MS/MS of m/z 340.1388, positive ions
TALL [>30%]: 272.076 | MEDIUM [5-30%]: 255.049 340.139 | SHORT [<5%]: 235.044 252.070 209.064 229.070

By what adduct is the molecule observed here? [M+H]+
Which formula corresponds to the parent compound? C15H16F3N5O
What's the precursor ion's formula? C15H17F3N5O+
Annotate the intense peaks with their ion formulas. 272.076 C10H9F3N5O+, 255.049 C10H6F3N4O+, 235.044 C10H5F2N4O+
rdbe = 9
Common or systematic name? 3-(1-methylcyclobutyl)-1-{1-[3-(trifluoromethyl)pyridin-2-yl]-1H-pyrazol-3-yl}urea
SMILES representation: CC1(NC(=O)Nc2ccn(-c3ncccc3C(F)(F)F)n2)CCC1
MS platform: Bruker timsTOF Pro 2
Which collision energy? 20 eV
CCS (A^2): 175.2
